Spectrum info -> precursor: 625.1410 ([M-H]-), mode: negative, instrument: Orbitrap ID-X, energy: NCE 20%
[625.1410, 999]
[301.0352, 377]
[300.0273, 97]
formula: C27H30O17
precursor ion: C27H29O17-
fragments: 301.0352 C15H9O7-; 300.0273 C15H8O7-
class: Phenylpropanoids and polyketides > Flavonoids
np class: Shikimates and Phenylpropanoids; Flavonoids
smiles: OC1C(OCC2OC(Oc3c(-c4ccc(O)c(O)c4)oc4cc(O)cc(O)c4c3=O)C(O)C(O)C2O)OC(CO)C(O)C1O
name: Quercetin 3-gentiobioside
reported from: Vicia faba, Vachellia tortilis and others
